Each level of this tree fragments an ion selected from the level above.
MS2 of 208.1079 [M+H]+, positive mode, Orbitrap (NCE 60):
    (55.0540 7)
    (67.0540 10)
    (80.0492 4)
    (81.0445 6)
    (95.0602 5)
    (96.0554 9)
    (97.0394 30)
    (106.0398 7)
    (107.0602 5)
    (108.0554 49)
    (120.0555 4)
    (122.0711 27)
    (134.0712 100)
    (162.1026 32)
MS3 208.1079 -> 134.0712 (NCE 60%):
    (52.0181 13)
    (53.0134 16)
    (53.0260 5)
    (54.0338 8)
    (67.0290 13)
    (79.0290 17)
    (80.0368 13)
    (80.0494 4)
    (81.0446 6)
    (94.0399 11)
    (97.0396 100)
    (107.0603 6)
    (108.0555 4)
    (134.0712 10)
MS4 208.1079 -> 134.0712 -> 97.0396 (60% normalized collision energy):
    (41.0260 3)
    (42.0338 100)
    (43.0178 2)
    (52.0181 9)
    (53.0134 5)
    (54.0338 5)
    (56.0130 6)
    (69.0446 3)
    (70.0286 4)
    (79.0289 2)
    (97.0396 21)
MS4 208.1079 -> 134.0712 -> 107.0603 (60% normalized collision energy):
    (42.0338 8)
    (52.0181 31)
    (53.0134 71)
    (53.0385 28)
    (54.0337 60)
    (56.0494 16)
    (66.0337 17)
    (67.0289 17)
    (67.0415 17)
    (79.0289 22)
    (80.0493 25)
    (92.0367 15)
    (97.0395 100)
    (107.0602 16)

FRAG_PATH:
C10H14N3O2+ -(C3H6O2)-> C7H8N3+ -(CHN)-> C6H7N2+
{"formula": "C10H13N3O2", "smiles": "O=C(O)C1CCCN(c2ncccn2)C1", "name": "1-(pyrimidin-2-yl)piperidine-3-carboxylic acid"}
